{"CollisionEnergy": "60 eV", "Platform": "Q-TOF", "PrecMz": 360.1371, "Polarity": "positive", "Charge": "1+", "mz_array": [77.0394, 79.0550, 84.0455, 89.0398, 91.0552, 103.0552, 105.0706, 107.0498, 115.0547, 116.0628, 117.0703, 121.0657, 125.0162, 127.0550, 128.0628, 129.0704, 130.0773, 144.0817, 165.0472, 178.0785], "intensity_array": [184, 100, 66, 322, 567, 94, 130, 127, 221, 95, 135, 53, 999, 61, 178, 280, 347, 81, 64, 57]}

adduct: [M+H]+
formula: C20H22ClNO3
smiles: CC(Oc1cccc(CO)c1)C(=O)N1CC(Cc2ccccc2Cl)C1
